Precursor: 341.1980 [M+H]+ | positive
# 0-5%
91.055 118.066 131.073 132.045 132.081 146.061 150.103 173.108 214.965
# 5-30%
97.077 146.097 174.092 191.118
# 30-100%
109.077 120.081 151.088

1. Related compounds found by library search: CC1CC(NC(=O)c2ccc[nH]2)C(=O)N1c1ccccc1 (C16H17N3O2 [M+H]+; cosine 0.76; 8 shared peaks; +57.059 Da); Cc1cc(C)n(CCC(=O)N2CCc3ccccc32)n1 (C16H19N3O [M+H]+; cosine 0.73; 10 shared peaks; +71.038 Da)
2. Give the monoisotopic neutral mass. 340.1899
3. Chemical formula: C19H24N4O2
4. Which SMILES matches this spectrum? Cc1ccc(N2CCC(NC(=O)CCc3cnn(C)c3C)C2=O)cc1
5. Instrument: Bruker timsTOF Pro 2
6. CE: 40 eV
7. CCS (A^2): 173.6
